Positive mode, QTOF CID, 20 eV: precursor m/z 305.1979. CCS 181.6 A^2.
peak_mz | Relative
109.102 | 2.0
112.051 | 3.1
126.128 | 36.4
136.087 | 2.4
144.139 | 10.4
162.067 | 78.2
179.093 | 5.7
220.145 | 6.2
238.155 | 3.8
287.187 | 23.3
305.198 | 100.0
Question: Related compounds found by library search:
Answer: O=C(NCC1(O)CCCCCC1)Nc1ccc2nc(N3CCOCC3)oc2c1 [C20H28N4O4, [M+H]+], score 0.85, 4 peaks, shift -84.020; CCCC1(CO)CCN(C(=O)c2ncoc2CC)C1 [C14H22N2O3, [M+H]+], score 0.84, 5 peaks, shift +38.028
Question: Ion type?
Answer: [M+H]+
Question: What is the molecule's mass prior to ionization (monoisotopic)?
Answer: 304.1899
Question: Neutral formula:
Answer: C16H24N4O2
Question: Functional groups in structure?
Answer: alcohol; urea; pyrimidine
Question: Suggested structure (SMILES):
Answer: O=C(NCC1(O)CCCCCC1)Nc1cnc(C2CC2)nc1
